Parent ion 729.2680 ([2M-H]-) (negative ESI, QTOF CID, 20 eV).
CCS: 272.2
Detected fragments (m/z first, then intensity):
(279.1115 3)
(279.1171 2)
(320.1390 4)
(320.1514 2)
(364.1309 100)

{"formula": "C20H19N3O4", "name": "2-methoxy-5-({[4-(5-methyl-1H-pyrazol-1-yl)phenyl]formamido}methyl)benzoic acid", "smiles": "COc1ccc(CNC(=O)c2ccc(-n3nccc3C)cc2)cc1C(=O)O"}
